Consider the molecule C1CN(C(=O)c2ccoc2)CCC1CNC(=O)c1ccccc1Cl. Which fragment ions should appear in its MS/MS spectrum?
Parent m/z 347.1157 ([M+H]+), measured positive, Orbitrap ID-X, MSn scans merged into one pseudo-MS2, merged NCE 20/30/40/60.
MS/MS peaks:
74.0150 = 9 (C6H2+),
75.0228 = 67 (C6H3+),
84.9838 = 6,
93.0334 = 5 (C6H5O+),
95.0125 = 100 (C5H3O2+),
98.0963 = 47 (C6H12N+),
110.9995 = 12 (C6H4Cl+),
129.0100 = 24,
138.9943 = 90 (C7H4ClO+),
139.0055 = 42,
192.1018 = 10 (C11H14NO2+),
347.1153 = 92 (C18H20ClN2O3+)
